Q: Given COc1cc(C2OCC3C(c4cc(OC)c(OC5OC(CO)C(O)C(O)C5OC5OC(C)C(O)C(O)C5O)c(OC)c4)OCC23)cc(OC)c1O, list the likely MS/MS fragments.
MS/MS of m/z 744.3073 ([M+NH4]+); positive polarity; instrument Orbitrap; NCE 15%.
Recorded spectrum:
85.0284 4 (C4H5O2+); 129.0547 6 (C6H9O3+); 147.0653 4 (C6H11O4+); 164.0919 7; 167.0704 3 (C9H11O3+); 205.0863 21 (C12H13O3+); 217.0861 3 (C13H13O3+); 235.0968 15 (C13H15O4+); 247.0968 3 (C14H15O4+); 265.1074 100 (C14H17O5+); 309.1176 3 (C12H21O9+); 326.1453 14; 383.1496 2 (C22H23O6+); 401.1603 23 (C22H25O7+); 417.1544 2 (C22H25O8+)
